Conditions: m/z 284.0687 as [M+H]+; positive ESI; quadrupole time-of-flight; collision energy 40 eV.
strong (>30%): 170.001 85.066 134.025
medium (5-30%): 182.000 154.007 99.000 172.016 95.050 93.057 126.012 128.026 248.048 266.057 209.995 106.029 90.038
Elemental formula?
C13H14ClNO4
Which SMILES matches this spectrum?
CC1CCC(C(=O)Nc2ccc(Cl)c(C(=O)O)c2)O1
Proper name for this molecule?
2-chloro-5-(5-methyloxolane-2-amido)benzoic acid
